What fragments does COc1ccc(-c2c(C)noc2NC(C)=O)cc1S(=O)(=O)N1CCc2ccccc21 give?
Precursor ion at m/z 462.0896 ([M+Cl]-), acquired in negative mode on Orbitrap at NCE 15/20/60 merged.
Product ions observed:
above 30% of base peak: 426.1119 [C21H20N3O5S-] 243.0764 [C13H11N2O3-] 215.0815 [C12H11N2O2-]
5-30%: 131.0368 201.0649 204.0294 158.0609 [C10H8NO-]
